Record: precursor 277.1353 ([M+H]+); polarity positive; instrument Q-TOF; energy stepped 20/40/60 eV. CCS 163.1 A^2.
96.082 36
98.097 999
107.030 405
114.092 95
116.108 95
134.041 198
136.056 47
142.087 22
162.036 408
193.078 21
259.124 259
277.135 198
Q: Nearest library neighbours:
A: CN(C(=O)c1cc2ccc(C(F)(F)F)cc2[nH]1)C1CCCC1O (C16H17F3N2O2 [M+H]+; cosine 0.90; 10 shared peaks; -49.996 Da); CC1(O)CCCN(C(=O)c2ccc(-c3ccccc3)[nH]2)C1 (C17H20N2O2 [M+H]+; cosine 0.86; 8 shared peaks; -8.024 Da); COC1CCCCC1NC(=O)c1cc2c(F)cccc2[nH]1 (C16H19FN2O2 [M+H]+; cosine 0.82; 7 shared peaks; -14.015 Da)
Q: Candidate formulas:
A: C6H19F2N6O2P (+1.8 ppm), C15H17FN2O2 (+2.2 ppm), C9H19F3N2O4 (-6.0 ppm); 19 CHNOPSFCl formulas within 10 ppm
Q: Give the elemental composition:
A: C15H17FN2O2
Q: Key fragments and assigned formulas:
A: 259.124 C15H16FN2O+; 162.036 C9H5FNO+; 98.097 C6H12N+
Q: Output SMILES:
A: c1ccc(F)c2cc(C(=O)N(C)C3CCCC3O)[nH]c12
